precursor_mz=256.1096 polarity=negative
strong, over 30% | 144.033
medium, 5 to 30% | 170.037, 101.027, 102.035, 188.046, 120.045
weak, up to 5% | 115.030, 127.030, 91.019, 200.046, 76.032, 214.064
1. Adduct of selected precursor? [M-H]-
2. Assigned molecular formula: C14H15N3O2
3. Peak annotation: 188.046 C9H6N3O2-, 170.037 C9H4N3O-, 144.033 C8H4N2O-, 127.030 C8H3N2-, 120.045 C7H6NO-, 115.030 C7H3N2-, 102.035 C7H4N-, 101.027 C7H3N-
4. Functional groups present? amide; benzene ring
5. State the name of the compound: N-cyclopentyl-4-(1,2,4-oxadiazol-5-yl)benzamide
6. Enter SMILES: C1CCC(NC(=O)c2ccc(-c3ncno3)cc2)C1
7. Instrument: Bruker timsTOF Pro 2
8. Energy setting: 60 eV
9. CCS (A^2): 170.8
